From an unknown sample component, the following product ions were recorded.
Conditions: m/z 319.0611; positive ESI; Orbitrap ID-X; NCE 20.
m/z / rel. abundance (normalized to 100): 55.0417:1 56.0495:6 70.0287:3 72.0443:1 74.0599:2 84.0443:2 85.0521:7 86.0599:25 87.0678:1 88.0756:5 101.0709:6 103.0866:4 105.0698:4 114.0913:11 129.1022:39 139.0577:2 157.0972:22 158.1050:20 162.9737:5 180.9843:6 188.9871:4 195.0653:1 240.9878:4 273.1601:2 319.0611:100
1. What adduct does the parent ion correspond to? [M+H]+
2. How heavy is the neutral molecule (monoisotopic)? 318.0538
3. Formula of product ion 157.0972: C7H13N2O2+
4. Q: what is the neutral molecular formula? C13H16Cl2N2O3
5. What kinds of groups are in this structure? amide; benzene ring; morpholine; aryl chloride
6. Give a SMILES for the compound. CC(Oc1ccc(Cl)cc1Cl)C(=O)NN1CCOCC1
